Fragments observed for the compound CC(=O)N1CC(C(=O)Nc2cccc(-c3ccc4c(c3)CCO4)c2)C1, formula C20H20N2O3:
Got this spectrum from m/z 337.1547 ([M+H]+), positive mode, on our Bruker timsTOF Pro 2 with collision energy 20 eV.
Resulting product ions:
212.1076 3 C14H14NO+
224.1078 15 C15H14NO+
236.1087 3 C16H14NO+
264.1027 3 C17H14NO2+
266.1180 100 C17H16NO2+
278.1180 68 C18H16NO2+
295.1452 31 C18H19N2O2+
337.1557 18 C20H21N2O3+
Collision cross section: 196.3
